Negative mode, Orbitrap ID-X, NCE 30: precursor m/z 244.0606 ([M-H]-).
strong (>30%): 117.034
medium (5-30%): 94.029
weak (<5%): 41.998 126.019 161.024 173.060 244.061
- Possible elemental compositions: C7H12N5O3P (+0.4 ppm), C11H13F2NOS (-2.9 ppm), C13H11NO4 (-3.8 ppm), C6H16FN3O2S2 (+4.4 ppm), C5H13ClFN5O3 (-5.0 ppm); 8 CHNOPSFCl formulas within 5 ppm
- What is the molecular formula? C13H11NO4
- Formula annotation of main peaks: 126.019 C5H4NO3-; 117.034 C8H5O-; 94.029 C5H4NO-
- Anything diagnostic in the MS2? 41.998 = cyanate
- Count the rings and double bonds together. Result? 9
- Proposed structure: O=C(NC1(C(=O)O)CC1)c1cc2ccccc2o1
